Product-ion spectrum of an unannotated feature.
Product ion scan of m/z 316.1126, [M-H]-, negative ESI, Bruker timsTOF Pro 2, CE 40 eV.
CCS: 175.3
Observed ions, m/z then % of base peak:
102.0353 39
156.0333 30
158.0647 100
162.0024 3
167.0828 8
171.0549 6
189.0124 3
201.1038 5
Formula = C16H19N3O2S
Smiles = CC(C)CNC(=O)C1CSCN1C(=O)c1cccc(C#N)c1
